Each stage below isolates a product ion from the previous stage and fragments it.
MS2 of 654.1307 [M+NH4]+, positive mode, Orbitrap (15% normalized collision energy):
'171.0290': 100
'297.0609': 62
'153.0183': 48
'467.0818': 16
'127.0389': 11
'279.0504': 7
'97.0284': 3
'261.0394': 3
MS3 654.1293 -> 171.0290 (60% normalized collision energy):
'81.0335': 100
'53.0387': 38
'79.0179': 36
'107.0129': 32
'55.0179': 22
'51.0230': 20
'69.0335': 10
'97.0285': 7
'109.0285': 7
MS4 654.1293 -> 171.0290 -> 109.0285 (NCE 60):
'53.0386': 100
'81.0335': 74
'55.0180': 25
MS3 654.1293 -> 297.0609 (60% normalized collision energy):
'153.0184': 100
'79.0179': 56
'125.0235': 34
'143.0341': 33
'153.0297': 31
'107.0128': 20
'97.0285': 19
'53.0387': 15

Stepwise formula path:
C27H28NO18+ -(C20H21NO13)-> C7H7O5+ -(CH2O3)-> C6H5O2+
C27H28NO18+ -(C14H15NO10)-> C13H13O8+
What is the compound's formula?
C27H24O18
Classification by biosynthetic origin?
Shikimates and Phenylpropanoids / Phenolic acids (C6-C1) / Gallotannins
Can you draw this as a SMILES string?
O=C(OCC1OC(OC(=O)c2cc(O)c(O)c(O)c2)C(O)C(OC(=O)c2cc(O)c(O)c(O)c2)C1O)c1cc(O)c(O)c(O)c1
Compound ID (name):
1,3,6-Tris-o-(3,4,5-trihydroxybenzoyl)hexopyranose
Reported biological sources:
Euphorbia lunulata, Euphorbia fischeriana, among others
